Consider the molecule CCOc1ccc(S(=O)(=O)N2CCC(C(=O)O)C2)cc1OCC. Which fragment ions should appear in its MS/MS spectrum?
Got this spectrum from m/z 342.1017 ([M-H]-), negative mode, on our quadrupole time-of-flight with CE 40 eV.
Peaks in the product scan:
dominant [above 30% of base peak]: m/z 200.012	228.033	229.052
intermediate [5-30%]: m/z 136.053	152.048	153.055	165.092	198.994	201.022	215.026	244.064	298.111
CCS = 176.1
